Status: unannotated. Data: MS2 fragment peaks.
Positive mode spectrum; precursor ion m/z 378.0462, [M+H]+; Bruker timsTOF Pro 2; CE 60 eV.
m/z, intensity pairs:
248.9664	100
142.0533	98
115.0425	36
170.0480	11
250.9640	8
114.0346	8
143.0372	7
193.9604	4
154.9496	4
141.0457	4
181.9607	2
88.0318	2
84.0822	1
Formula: C16H16BrN3O3
Smiles: O=C(O)C1CCCN(C(=O)c2ccn(-c3cccc(Br)c3)n2)C1
